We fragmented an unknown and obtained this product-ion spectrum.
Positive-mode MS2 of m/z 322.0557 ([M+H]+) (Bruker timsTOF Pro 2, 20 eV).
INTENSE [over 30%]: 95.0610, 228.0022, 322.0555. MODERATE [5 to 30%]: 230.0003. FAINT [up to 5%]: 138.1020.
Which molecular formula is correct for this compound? C14H16BrN3O. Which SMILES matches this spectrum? Cc1c[nH]nc1CN1CCOc2ccc(Br)cc2C1.
